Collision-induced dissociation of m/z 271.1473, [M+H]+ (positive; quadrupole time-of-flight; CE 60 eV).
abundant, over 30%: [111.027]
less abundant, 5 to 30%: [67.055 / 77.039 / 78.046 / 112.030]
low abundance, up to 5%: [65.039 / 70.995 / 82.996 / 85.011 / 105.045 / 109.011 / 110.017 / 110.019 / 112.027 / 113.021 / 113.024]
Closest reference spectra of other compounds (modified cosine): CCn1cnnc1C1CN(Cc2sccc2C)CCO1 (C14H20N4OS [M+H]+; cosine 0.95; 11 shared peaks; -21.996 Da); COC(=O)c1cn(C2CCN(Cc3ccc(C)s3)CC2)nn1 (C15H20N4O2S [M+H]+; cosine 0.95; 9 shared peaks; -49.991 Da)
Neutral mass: 270.1402
Which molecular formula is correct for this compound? C13H22N2O2S
Main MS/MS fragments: 111.027 C6H7S+; 85.011 C4H5S+; 67.055 C5H7+
Any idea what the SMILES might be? Cc1ccsc1CNC(=O)NC(CO)CC(C)C
